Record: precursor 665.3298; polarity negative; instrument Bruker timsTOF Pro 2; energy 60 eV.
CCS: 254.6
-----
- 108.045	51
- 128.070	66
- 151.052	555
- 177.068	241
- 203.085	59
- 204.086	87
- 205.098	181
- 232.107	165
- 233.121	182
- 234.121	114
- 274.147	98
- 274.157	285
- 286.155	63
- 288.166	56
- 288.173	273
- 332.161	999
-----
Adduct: [2M-H]-
Formula: C17H23N3O4
Rdbe: 8
Smiles: Cc1ccc(C(=O)NC2CC(N(CC(=O)O)CC3CC3)C2)c(=O)[nH]1
